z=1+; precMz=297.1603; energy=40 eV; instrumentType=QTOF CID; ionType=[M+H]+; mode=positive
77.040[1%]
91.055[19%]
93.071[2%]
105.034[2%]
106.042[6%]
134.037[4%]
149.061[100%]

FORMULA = C18H20N2O2
SMILES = COc1ccc(C)cc1C(=O)N(Cc1ccccn1)C1CC1
